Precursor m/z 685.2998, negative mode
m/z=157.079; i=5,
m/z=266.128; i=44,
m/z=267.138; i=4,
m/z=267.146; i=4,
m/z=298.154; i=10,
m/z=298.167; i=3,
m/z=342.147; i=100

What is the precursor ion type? [2M-H]-. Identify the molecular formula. C18H21N3O4. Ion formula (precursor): C36H41N6O8-. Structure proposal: COCC1(C(=O)O)CCN(C(=O)c2ccc3nc(C)c(C)nc3c2)C1. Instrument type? Bruker timsTOF Pro 2. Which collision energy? 40 eV. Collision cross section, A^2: 250.3.
